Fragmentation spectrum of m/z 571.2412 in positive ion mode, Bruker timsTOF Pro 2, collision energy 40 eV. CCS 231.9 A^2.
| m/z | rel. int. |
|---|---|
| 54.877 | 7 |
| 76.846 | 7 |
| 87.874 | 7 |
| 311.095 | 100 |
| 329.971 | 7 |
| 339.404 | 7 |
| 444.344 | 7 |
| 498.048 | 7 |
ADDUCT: [2M+H]+
FORMULA: C17H16FNO2
